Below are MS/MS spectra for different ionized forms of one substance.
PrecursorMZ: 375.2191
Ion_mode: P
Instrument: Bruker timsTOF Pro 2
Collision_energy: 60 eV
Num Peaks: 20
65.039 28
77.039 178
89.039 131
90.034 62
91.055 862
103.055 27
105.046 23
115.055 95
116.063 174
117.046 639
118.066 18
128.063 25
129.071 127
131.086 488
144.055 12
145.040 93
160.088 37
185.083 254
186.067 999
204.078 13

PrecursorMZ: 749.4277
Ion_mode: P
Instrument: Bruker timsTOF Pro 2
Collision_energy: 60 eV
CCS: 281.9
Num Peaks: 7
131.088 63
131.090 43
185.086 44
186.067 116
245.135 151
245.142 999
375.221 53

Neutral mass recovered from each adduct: 374.2118 from 375.2191 as [M+H]+, 374.2102 from 749.4277 as [2M+H]+.
Formula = C23H26N4O
Fragments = from the [M+H]+ precursor, 186.067 C10H8N3O+, 185.083 C10H9N4+, 131.086 C10H11+, 91.055 C7H7+, 77.039 C6H5+
Smiles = N(CCC)(C(=O)c1nc(C)n(-c2ccccc2)n1)C1CCc2ccccc2C1
